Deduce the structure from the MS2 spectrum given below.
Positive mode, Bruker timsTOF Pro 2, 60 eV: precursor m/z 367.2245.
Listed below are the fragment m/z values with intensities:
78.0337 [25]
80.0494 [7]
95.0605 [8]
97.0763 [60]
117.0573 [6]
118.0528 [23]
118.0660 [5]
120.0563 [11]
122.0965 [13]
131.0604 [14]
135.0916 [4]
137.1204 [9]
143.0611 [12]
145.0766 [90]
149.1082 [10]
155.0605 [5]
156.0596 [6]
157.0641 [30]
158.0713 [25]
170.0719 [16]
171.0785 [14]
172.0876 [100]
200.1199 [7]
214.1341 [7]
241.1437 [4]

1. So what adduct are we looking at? [M+H]+
2. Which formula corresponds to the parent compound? C20H26N6O
3. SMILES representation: N#CCCCC(N)C(=O)N1Cc2cnn(-c3ccccn3)c2CC(C)(C)C1
